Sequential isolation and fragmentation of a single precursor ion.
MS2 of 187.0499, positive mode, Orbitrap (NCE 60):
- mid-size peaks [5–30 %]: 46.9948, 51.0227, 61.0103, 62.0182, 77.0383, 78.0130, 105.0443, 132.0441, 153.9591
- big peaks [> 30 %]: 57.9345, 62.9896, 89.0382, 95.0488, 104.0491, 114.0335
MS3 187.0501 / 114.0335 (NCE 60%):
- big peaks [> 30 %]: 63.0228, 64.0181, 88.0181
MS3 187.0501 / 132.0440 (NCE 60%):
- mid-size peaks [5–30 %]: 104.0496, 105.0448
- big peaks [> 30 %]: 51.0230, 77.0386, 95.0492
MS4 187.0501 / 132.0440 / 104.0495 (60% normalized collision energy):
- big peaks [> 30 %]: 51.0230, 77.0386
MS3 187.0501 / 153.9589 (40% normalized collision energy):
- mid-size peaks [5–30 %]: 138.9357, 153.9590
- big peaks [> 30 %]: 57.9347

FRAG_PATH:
C10H7N2O2+, minus C2H3NO2 gives C8H4N+
C10H7N2O2+, minus C2HNO gives C8H6NO+, minus CO gives C7H6N+
Adduct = [M+H-H2O]+
Formula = C10H8N2O3
Name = 5-oxo-4-phenyl-4,5-dihydro-1H-pyrazole-3-carboxylic acid
Smiles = O=C(O)C1=NNC(=O)C1c1ccccc1
